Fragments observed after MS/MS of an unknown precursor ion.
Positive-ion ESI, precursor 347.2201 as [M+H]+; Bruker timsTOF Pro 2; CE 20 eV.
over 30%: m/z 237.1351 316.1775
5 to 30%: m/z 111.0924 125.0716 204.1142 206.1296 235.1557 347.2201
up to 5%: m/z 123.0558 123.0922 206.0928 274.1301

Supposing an [M+H]+ ion, M works out to 347.2201 - 1.0073 = 346.2128 Da.
Searched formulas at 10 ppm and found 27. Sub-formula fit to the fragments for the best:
C17H26N6O2 +3.2 ppm, 100%
C17H34N2OS2 +4.5 ppm, 93%
C12H27ClN10 +5.6 ppm, 95%
Peak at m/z 125.0716: consistent with C6H9N2O+ from C17H26N6O2, impossible for C12H27ClN10.
Final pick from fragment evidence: C17H26N6O2, at +3.2 ppm, RDBE 8.
Here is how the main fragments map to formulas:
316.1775 C16H22N5O2+, loss of methylamine (CH5N)
237.1351 C11H17N4O2+, loss of C6H10N2
235.1557 C12H19N4O+, loss of C5H8N2O
206.1296 C11H16N3O+, loss of C6H11N3O
204.1142 C11H14N3O+, loss of C6H13N3O
125.0716 C6H9N2O+, loss of C11H18N4O
111.0924 C6H11N2+, loss of C11H16N4O2
Assign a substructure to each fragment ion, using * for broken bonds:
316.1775 *C(=O)CC(NCc1nc(CCC)no1)C(*)c1c(C)nn(C)c1C
237.1351 *C1C(NCc2nc(CCC)no2)CC(=O)N1C
235.1557 *CNC1CC(=O)N(C)C1c1c(C)nn(C)c1C
206.1296 *C1CC(=O)N(C)C1c1c(C)nn(C)c1C
Best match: Cc1nn(C)c(C)c1C1C(NCc2nc(CCC)no2)CC(=O)N1C [C17H26N6O2]
